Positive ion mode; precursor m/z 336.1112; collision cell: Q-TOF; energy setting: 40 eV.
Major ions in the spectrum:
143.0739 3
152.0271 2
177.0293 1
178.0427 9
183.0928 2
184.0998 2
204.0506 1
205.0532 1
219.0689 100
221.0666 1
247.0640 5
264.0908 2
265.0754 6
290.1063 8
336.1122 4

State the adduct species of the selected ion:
[M+H]+
MolecularFormula:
C16H18ClN3O3
Fragment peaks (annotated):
290.1063 C15H17ClN3O+; 247.0640 C13H12ClN2O+; 219.0689 C12H12ClN2+
Which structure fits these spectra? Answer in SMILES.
Cc1nn(-c2ccc(Cl)cc2)c(C)c1CC(=O)NC(C)C(=O)O
What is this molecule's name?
(2S)-2-{2-[1-(4-chlorophenyl)-3,5-dimethyl-1H-pyrazol-4-yl]acetamido}propanoic acid
